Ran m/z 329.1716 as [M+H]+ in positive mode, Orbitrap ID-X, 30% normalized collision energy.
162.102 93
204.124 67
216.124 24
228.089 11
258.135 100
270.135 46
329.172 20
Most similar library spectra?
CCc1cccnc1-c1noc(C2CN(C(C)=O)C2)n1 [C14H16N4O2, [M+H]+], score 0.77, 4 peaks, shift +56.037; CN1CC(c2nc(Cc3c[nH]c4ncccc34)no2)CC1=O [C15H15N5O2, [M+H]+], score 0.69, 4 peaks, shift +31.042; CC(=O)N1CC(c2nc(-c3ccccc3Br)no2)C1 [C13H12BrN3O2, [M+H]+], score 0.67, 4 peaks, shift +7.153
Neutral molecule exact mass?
328.1648
Proposed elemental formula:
C16H20N6O2
Can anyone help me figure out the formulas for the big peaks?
270.135 C14H16N5O+, 258.135 C13H16N5O+, 216.124 C11H14N5+, 204.124 C10H14N5+, 162.102 C9H12N3+
Proposed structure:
CC(=O)N1CC(C(=O)Nc2cc(C(C)C)nn2-c2ncccn2)C1
